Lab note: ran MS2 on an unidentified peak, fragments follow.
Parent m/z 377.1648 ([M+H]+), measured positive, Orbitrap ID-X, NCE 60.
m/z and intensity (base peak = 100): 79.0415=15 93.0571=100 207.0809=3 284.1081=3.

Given [M+H]+, one obtains M = 377.1648 - 1.0073 = 376.1575 Da.
Candidate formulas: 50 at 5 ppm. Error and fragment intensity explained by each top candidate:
C26H20N2O -0.1 ppm, 100%
C18H22ClFN6 -0.9 ppm, 100%
C16H18F2N8O +1.0 ppm, 100%
C18H24N4O3S +1.6 ppm, 100%
Parsimony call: C26H20N2O (-0.1 ppm, RDBE 18) beats C18H22ClFN6, which covers the fragments equally but needs more heteroatom kinds.
Interpreting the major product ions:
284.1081 C20H14NO+, loss of C6H7N
93.0571 C6H7N+, loss of C20H14NO
79.0415 C5H5N+, loss of C21H16NO
With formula C26H20N2O, the structure that explains the spectrum is O=C1c2ccccc2C(Cc2ccncc2)(Cc2ccncc2)c2ccccc21.
Based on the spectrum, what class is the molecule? Benzenoids > Anthracenes
